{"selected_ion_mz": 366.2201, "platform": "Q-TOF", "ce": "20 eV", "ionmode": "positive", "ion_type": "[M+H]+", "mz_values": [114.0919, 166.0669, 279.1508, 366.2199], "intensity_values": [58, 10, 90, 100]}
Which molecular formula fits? C19H28FN3O3. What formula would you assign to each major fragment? 279.1508 C15H20FN2O2+; 166.0669 C9H9FNO+; 114.0919 C6H12NO+. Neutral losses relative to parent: C4H9NO (morpholine) to 279.1508. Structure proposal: CCN1CCOCC1C(=O)NCC(c1cccc(F)c1)N1CCOCC1.
